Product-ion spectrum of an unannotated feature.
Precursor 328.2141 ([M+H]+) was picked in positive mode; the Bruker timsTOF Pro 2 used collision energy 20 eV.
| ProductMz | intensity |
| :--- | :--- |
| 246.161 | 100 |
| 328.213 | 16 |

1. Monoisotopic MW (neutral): 327.2059
2. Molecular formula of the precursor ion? C18H26N5O+
3. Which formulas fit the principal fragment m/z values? 246.161 C14H20N3O+
4. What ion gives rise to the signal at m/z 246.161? C14H20N3O+
5. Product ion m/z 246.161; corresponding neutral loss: C4H6N2
6. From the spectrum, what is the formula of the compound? C18H25N5O
7. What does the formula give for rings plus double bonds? 9
8. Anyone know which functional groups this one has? amide; pyridine; piperidine; pyrazole
9. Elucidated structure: n1cc(C)cn1CC1CCCCN1C(=O)c1ccnc(N(C)C)c1
10. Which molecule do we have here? N,N-dimethyl-4-{2-[(4-methyl-1H-pyrazol-1-yl)methyl]piperidine-1-carbonyl}pyridin-2-amine
